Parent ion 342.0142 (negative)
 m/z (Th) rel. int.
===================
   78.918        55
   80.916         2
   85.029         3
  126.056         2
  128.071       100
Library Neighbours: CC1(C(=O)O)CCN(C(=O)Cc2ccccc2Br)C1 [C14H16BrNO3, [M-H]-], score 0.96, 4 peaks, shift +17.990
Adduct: [M-H]-
Neutral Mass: 343.0219
Formula: C14H15BrFNO3
Smiles: CC1(C(=O)O)CCN(C(=O)Cc2ccc(F)c(Br)c2)C1
Name: 1-[2-(3-bromo-4-fluorophenyl)acetyl]-3-methylpyrrolidine-3-carboxylic acid
Instrument: Bruker timsTOF Pro 2
Collision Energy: 60 eV
Ccs: 182.3
